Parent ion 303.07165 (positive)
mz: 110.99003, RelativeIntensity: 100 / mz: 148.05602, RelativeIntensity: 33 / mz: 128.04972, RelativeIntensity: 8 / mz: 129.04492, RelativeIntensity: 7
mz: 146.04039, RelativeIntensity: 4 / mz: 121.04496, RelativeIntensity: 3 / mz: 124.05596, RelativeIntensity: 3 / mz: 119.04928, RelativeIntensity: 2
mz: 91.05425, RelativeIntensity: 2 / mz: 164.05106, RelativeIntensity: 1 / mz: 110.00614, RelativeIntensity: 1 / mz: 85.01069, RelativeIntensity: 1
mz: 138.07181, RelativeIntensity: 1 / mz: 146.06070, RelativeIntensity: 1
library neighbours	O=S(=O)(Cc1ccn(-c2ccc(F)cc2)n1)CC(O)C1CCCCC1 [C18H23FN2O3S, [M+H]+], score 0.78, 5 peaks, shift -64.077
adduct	[M+H]+
candidate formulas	C6H13ClF2N8S (+1.1 ppm), C14H11FN4OS (+2.0 ppm), C12H13F2N2O3P (+3.9 ppm); 27 CHNOPSFCl formulas within 5 ppm
formula	C14H11FN4OS
fragments	129.04492 C8H5N2+, 110.99003 C5H3OS+
smiles	O=C(NCc1cn(-c2ccc(F)cc2)nn1)c1cccs1
instrument	Orbitrap ID-X
collision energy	NCE 60%
